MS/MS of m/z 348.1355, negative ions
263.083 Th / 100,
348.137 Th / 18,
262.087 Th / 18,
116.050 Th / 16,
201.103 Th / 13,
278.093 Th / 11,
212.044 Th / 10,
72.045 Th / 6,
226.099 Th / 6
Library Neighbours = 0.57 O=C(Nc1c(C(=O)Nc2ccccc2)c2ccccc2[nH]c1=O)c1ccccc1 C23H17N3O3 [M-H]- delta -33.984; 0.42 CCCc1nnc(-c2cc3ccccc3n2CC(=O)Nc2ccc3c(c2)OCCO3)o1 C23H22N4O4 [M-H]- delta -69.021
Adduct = [M-H]-
Formula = C20H19N3O3
Smiles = CNC(=O)C1Cc2c([nH]c3ccccc23)C(c2ccc3c(c2)OCO3)N1
Instrument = Orbitrap ID-X
Collision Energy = 30% (normalized)
